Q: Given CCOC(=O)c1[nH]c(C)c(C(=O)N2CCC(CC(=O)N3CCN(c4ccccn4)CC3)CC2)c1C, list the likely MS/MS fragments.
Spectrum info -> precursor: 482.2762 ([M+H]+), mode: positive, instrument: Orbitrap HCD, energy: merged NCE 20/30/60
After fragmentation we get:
BEGIN PEAKS
82.065;0.09 "C5H8N+"
121.076;0.06 "C7H9N2+"
126.091;0.23 "C7H12NO+"
164.118;0.15 "C9H14N3+"
166.050;1.00 "C8H8NO3+"
194.081;0.73 "C10H12NO3+"
289.202;0.50 "C16H25N4O+"
482.275;0.08 "C26H36N5O4+"
END PEAKS
